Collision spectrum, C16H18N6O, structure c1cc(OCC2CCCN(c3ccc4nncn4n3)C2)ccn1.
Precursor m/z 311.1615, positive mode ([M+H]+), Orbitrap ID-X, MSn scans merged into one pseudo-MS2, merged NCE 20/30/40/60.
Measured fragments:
<peaks>
<ion productMz="216.1244" relInt="100" ann="C11H14N5+"/>
<ion productMz="162.0774" relInt="77" ann="C7H8N5+"/>
<ion productMz="311.1606" relInt="17" ann="C16H19N6O+"/>
<ion productMz="148.0617" relInt="8" ann="C6H6N5+"/>
<ion productMz="66.0337" relInt="7" ann="C4H4N+"/>
<ion productMz="96.0443" relInt="4" ann="C5H6NO+"/>
<ion productMz="121.0509" relInt="3" ann="C5H5N4+"/>
<ion productMz="134.0587" relInt="3"/>
<ion productMz="81.0698" relInt="2" ann="C6H9+"/>
</peaks>
